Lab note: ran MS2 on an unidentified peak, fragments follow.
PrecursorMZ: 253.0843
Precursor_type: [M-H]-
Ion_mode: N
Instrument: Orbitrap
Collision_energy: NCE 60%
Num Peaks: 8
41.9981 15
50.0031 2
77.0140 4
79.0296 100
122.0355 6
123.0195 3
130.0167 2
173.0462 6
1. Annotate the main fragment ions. 173.0462 C8H5N4O-, 122.0355 C5H4N3O-, 79.0296 C4H3N2-, 77.0140 C4HN2-, 41.9981 CNO-
2. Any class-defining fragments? 41.9981 = cyanate
3. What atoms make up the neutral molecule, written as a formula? C12H10N6O
4. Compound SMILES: Cc1nc2ccc(NC(=O)c3cncnc3)cn2n1
5. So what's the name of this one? N-{2-methyl-[1,2,4]triazolo[1,5-a]pyridin-6-yl}pyrimidine-5-carboxamide
